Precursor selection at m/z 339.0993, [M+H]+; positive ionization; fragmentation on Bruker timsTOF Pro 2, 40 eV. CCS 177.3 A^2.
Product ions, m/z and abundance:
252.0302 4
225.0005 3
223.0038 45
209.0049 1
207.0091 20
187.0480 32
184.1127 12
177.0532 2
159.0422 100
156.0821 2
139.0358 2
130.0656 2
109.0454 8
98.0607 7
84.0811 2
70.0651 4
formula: C13H17F3N2O3S
smiles: Cc1ccc(S(=O)(=O)NCC(=O)NC(C)C)cc1C(F)(F)F
